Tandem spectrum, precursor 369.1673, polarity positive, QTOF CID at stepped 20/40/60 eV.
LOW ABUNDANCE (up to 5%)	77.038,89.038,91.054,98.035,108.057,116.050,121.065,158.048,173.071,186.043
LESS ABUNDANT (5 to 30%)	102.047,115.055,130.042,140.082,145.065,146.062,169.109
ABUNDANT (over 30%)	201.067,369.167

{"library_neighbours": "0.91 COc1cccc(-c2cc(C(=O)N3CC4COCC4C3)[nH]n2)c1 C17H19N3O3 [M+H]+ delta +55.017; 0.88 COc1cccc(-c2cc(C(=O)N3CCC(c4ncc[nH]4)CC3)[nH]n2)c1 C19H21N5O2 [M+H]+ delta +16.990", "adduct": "[M+H]+", "formula": "C18H20N6O3", "precursor_ion": "C18H21N6O3+", "fragments": "201.067 C11H9N2O2+, 169.109 C7H13N4O+, 140.082 C6H10N3O+, 130.042 C7H4N3+, 91.054 C7H7+", "smiles": "COc1cccc(-c2cc(C(=O)N3CCCC(c4nc(=O)[nH][nH]4)C3)[nH]n2)c1"}
